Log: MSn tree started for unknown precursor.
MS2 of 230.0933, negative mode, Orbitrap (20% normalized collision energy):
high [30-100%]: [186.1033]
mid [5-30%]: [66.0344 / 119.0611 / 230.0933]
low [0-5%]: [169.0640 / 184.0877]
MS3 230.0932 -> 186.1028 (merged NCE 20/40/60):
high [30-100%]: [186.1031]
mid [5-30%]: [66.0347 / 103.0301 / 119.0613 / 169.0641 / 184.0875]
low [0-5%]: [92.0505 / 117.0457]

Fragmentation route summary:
C12H12N3O2- -(CO2)-> C11H12N3-
Question: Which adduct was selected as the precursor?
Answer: [M-H]-
Question: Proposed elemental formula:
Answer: C12H13N3O2
Question: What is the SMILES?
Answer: c12ncc(C)cc1c(C1CC1)nn2CC(=O)O
